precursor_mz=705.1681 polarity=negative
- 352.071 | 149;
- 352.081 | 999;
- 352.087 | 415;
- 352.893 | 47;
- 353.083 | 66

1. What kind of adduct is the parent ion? [2M-H]-
2. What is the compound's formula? C15H19N3O3S2
3. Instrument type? Bruker timsTOF Pro 2
4. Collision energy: 40 eV
5. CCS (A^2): 249.6
